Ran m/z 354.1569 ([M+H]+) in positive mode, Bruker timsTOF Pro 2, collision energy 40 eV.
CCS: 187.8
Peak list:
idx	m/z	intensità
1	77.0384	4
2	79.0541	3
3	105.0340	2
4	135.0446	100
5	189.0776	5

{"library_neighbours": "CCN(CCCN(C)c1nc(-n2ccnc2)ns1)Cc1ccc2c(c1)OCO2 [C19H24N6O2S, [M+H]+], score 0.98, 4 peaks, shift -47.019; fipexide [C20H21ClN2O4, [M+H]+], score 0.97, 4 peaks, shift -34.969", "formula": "C18H19N5O3", "fragments": "189.0776 C9H9N4O+; 135.0446 C8H7O2+; 77.0384 C6H5+", "diagnostic_ions": "135.0446 = methylenedioxybenzyl or methoxybenzoyl; 77.0384 = phenyl", "smiles": "CN(Cc1ccc2c(c1)OCO2)C(=O)c1cn(C)nc1-c1cnn(C)c1"}
